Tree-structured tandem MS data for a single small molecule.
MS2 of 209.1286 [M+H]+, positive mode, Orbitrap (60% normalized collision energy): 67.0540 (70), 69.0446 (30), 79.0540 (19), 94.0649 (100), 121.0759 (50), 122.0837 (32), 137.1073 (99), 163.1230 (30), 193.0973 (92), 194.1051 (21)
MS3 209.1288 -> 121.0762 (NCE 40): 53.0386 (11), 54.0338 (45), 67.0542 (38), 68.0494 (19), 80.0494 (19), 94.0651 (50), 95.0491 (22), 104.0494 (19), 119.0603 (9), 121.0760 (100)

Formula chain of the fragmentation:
C11H17N2O2+ -(C4H8O2)-> C7H9N2+
Formula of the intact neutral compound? C11H16N2O2. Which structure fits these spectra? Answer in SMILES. CC(C)c1nc2c([nH]1)CC(C(=O)O)CC2.
